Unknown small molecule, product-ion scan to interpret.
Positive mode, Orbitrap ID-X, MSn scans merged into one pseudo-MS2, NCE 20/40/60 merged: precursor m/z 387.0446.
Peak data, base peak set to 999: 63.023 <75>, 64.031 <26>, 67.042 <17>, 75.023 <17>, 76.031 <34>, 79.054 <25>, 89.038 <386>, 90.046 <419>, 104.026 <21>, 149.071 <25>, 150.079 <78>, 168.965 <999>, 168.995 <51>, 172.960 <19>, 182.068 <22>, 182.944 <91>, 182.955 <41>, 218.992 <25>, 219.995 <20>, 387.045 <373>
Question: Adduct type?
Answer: [M+H]+
Question: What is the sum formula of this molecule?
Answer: C17H15BrN4O2
Question: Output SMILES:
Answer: O=C(Cn1c2c(c(=O)n3ncnc13)CCCC2)c1ccc(Br)cc1
